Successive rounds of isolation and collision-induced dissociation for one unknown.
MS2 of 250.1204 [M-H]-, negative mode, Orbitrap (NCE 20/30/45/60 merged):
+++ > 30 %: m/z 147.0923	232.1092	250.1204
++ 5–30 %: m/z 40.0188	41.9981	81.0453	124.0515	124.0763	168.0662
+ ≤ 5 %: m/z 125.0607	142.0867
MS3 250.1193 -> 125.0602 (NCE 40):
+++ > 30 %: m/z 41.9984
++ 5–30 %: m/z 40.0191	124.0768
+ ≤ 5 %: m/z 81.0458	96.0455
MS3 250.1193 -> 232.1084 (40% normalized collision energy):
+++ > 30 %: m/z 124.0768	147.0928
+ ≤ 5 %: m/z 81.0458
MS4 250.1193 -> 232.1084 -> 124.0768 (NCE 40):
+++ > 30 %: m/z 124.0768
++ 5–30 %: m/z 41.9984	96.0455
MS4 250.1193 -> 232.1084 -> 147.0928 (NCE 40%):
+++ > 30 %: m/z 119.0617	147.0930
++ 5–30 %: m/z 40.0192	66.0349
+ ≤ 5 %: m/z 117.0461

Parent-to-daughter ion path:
C12H16N3O3- -(C5H7N3O)-> C7H9O2-
C12H16N3O3- -(H2O)-> C12H14N3O2- -(C5H4N2O)-> C7H10NO-
Which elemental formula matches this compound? C12H17N3O3. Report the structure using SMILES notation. Cc1cc(C(=O)NC2CCC(C(=O)O)CC2)n[nH]1.
